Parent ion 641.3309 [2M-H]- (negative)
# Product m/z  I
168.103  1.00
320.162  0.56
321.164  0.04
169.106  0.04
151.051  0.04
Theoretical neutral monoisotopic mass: 321.1689
Candidate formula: C16H23N3O4
Identify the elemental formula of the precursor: C32H45N6O8-
Key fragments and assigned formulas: 320.162 C16H22N3O4-, 168.103 C9H14NO2-, 151.051 C7H7N2O2-
Can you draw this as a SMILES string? C1CCCC2C1CC(C(=O)O)N2CCC(=O)Nc1cc(C)on1
Instrument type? Bruker timsTOF Pro 2
CE: 20/40/60 eV combined
CCS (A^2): 250.9
